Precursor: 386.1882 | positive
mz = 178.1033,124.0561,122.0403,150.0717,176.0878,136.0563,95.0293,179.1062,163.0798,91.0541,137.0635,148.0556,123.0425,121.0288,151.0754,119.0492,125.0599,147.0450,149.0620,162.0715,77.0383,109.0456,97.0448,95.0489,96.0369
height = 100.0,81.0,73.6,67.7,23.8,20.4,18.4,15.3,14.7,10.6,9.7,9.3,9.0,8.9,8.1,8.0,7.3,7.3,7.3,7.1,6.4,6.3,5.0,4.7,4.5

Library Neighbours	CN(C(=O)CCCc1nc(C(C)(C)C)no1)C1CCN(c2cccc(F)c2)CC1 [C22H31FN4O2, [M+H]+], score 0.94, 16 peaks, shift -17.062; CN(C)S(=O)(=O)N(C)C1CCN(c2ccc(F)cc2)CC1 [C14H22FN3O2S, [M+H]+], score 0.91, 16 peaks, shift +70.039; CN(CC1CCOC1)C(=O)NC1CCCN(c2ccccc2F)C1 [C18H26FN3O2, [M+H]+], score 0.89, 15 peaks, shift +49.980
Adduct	[M+H]+
Formula	C21H24FN3O3
Name	1-[(2,3-dihydro-1,4-benzodioxin-2-yl)methyl]-3-[1-(4-fluorophenyl)piperidin-4-yl]urea
Smiles	O=C(NCC1COc2ccccc2O1)NC1CCN(c2ccc(F)cc2)CC1
Instrument	Bruker timsTOF Pro 2
Collision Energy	60 eV
Ccs	186.8
